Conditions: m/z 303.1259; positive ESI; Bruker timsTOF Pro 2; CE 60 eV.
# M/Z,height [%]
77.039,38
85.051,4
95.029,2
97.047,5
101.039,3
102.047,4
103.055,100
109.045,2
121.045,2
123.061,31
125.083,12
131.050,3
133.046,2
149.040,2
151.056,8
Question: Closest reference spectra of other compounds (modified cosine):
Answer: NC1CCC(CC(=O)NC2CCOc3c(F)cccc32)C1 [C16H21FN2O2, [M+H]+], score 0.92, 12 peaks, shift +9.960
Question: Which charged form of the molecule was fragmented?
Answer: [M+H]+
Question: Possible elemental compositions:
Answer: C9H23ClN4O3S (+2.3 ppm), C15H15FN4O2 (+2.4 ppm), C10H16ClFN8 (+5.2 ppm), C7H20ClFN8S (-5.9 ppm), C13H25Cl2FO2 (-9.7 ppm); 42 CHNOPSFCl formulas within 10 ppm
Question: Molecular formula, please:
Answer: C15H15FN4O2
Question: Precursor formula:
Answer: C15H16FN4O2+
Question: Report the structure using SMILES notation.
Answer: O=C(Nc1nncn1C1CC1)C1CCOc2c(F)cccc21
Question: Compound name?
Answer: N-(4-cyclopropyl-4H-1,2,4-triazol-3-yl)-8-fluoro-3,4-dihydro-2H-1-benzopyran-4-carboxamide
